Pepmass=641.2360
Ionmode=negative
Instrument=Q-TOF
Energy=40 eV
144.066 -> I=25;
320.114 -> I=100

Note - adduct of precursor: [2M-H]-
Top-ranked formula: C16H19NO6
SMILES: O=C(Cc1ccc2c(c1)OCCO2)N1CCC(O)(C(=O)O)CC1
